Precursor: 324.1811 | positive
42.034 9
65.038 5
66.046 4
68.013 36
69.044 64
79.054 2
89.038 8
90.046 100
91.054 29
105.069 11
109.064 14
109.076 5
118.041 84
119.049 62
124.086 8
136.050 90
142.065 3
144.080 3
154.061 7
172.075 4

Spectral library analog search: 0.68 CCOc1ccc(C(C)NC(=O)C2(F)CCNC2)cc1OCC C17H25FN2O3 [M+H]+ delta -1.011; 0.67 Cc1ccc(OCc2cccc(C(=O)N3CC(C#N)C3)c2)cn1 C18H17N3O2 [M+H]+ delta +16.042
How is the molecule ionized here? [M+H]+
Monoisotopic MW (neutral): 323.1746
So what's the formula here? C18H21N5O
Fragmentation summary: 136.050 C6H6N3O+; 119.049 C8H7O+; 91.054 C7H7+; 90.046 C7H6+; 89.038 C7H5+
Notable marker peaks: 91.054 = benzyl/tropylium
Structure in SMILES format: Cc1cc(C)n(Cc2cccc(C(=O)Nc3c(C)n[nH]c3C)c2)n1
Instrument: Orbitrap ID-X
Energy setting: NCE 60%
